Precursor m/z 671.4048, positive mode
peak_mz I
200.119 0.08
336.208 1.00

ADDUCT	[2M+H]+
FORMULA	C21H25N3O
PRECURSOR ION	C42H51N6O2+
FRAGMENTS	336.208 C21H26N3O+, 200.119 C12H14N3+
SMILES	O=C(CC1CC2CCC1C2)N1CCC(c2ccc3cccnc3n2)C1
INSTRUMENT	Bruker timsTOF Pro 2
COLLISION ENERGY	40 eV
CCS	252.8
